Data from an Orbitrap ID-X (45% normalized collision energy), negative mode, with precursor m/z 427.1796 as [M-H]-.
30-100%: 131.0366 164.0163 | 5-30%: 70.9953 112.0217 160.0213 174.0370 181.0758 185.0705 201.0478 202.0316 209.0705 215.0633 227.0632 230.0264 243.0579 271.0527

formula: C22H28N4O3S
smiles: CCN(CC)CCCN1C(=O)C(O)=C(C(=O)c2sc(C)nc2C)C1c1ccncc1
